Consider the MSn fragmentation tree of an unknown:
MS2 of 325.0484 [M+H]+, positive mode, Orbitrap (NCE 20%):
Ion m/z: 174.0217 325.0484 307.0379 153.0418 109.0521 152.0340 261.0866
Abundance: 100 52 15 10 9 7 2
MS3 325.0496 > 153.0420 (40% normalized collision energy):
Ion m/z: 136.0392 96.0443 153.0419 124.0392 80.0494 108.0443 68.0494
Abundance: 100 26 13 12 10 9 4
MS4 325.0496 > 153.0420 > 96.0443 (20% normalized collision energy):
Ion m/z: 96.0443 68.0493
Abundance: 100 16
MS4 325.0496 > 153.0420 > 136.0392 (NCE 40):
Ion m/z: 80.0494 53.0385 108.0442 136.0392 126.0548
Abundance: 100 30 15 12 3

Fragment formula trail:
C13H13N2O6S+ -(C6H6NO3S)-> C7H7NO3+ -(C2HO2)-> C5H6NO+
C13H13N2O6S+ -(C6H6NO3S)-> C7H7NO3+ -(HO)-> C7H6NO2+
Formula: C13H12N2O6S
Smiles: COc1cncc(S(=O)(=O)Nc2ccc(C(=O)O)cc2O)c1
